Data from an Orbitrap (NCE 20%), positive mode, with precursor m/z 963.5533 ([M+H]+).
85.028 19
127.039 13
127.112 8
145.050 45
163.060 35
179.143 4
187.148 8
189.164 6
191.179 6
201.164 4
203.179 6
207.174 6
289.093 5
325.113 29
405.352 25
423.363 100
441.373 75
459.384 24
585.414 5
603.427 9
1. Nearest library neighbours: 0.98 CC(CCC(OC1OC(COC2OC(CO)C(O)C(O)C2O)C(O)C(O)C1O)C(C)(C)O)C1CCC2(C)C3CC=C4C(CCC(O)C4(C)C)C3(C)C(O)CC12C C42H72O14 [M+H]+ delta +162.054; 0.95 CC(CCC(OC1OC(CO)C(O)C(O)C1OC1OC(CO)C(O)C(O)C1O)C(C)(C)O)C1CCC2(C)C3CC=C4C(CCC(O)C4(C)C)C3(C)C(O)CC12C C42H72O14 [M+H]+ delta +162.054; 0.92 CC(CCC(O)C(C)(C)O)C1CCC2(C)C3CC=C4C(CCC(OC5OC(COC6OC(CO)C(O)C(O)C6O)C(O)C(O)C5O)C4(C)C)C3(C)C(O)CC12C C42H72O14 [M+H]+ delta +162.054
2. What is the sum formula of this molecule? C48H82O19
3. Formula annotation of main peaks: 325.113 C12H21O10+; 163.060 C6H11O5+; 145.050 C6H9O4+; 127.039 C6H7O3+; 85.028 C4H5O2+
4. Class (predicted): Steroids and steroid derivatives / Steroidal glycosides
5. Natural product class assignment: Terpenoids > Triterpenoids > Cucurbitane triterpenoids
6. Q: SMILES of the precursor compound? OC1C(OCC2OC(OC(CCC(C)C3CCC4(C)C5CC=C6C(CCC(OC7OC(CO)C(O)C(O)C7O)C6(C)C)C5(C)C(O)CC34C)C(C)(C)O)C(O)C(O)C2O)OC(CO)C(O)C1O
7. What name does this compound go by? Mogroside III
8. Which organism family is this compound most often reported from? Cucurbitaceae
